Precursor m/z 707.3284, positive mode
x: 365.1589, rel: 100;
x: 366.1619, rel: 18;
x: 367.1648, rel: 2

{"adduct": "[2M+Na]+", "formula": "C18H22N4O3", "fragments": "365.1589 C18H22N4NaO3+", "instrument": "Bruker timsTOF Pro 2", "collision_energy": "stepped 20/40/60 eV", "ccs": "267.9"}
